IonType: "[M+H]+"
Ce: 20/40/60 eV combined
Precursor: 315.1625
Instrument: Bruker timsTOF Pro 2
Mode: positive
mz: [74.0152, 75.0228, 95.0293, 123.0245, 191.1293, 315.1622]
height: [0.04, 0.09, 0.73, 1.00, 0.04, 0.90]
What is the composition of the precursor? C17H20FN4O+. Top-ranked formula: C17H19FN4O. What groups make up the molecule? amide, benzene ring, piperidine, aryl fluoride. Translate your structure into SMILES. O=C(c1cccc(F)c1)N1CCC(c2n[nH]c(C3CC3)n2)CC1.
